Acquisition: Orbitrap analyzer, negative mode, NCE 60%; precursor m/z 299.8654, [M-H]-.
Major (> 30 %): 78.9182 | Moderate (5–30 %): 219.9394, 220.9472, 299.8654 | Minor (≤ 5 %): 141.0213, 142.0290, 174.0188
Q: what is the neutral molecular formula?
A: C9H5Br2NO
Q: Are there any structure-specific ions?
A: 78.9182 = bromide
Q: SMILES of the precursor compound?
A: c12cc(Br)c(Br)cc1c(C=O)c[nH]2
Q: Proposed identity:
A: 5,6-Dibromo-1H-indole-3-carbaldehyde
